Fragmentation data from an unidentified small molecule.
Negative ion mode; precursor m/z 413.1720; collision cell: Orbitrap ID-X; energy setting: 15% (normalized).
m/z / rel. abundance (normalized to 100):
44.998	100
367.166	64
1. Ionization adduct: [M+HCOO]-
2. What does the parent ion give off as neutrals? CH2O2 (formic acid from the adduct) to 367.166
3. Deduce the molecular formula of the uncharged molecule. C21H24N2O4
4. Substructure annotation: amide; alcohol; methoxy; benzene ring; pyrrolidine
5. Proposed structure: COc1ccc(-c2ccccc2C)c(C(=O)N2CC(O)C(CC(N)=O)C2)c1
